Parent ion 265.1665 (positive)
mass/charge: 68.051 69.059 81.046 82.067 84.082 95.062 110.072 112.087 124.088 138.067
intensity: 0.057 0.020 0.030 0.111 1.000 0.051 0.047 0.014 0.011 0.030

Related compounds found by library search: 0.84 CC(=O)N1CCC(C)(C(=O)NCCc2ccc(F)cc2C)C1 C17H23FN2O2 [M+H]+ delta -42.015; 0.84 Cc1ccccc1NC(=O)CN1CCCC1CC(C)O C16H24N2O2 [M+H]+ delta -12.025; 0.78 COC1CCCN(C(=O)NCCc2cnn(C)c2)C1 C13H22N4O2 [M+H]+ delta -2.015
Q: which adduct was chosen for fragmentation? [M+H]+
Q: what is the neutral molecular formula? C13H20N4O2
Canonical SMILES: CC(=O)N1CCC(C)(C(=O)Nc2cn(C)nc2C)C1
MS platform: Bruker timsTOF Pro 2
CE: 60 eV
Collision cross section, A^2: 162.2
